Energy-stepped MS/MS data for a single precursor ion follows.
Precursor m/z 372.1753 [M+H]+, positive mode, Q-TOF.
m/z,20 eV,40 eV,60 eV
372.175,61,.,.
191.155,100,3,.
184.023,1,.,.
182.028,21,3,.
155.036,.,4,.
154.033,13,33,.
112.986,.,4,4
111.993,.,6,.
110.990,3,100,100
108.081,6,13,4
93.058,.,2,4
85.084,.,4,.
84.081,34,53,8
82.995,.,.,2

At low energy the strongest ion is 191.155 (C12H19N2+), but at high energy 110.990 (C5H3OS+) outgrows it.
{"formula": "C20H25N3O2S", "name": "N-(1-{4-[methyl(phenyl)amino]piperidin-1-yl}-1-oxopropan-2-yl)thiophene-2-carboxamide", "smiles": "CC(NC(=O)c1cccs1)C(=O)N1CCC(N(C)c2ccccc2)CC1"}
